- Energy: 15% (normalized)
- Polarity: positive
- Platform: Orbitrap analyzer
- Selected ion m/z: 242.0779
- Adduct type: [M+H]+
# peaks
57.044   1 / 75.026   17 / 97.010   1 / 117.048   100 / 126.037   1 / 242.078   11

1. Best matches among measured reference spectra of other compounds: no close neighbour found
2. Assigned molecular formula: C10H15N3S2
3. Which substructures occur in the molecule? tertiary amine; thioether; thiophene
4. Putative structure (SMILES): CCSC1=NCN(Cc2cccs2)CN1
